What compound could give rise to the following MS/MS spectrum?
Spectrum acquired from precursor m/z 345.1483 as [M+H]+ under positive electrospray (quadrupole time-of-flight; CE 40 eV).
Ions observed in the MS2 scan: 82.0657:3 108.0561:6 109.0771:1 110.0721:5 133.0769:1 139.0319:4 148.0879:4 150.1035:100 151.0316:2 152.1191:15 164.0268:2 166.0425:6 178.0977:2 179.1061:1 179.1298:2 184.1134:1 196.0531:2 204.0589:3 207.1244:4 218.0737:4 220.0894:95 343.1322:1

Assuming [M+H]+, what neutral mass results? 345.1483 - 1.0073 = 344.1410 Da.
Taking C18H21ClN4O from the 70 candidates at 10 ppm (+1.8 ppm error, RDBE 10).
Fragments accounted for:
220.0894 C13H15ClN+, loss of C5H7N3O
218.0737 C13H13ClN+, loss of C5H9N3O
207.1244 C10H15N4O+, loss of C8H7Cl
166.0425 C9H9ClN+, loss of C9H13N3O
152.1191 C8H14N3+, loss of C10H8ClNO
150.1035 C8H12N3+, loss of C10H10ClNO
139.0319 C8H8Cl+, loss of C10H14N4O
110.0721 C5H8N3+, loss of C13H14ClNO
108.0561 C5H6N3+, loss of C13H16ClNO
Explained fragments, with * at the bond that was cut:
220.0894 *CCCC(*)N1CCc2ccc(Cl)cc2C1
218.0737 *CCCC(*)N1CCc2ccc(Cl)cc2C1
166.0425 *N1CCc2ccc(Cl)cc2C1
110.0721 *CN(*)c1cnn(C)c1
Assigned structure Cn1cc(N2CCCC(N3CCc4ccc(Cl)cc4C3)C2=O)cn1; molecular formula C18H21ClN4O.
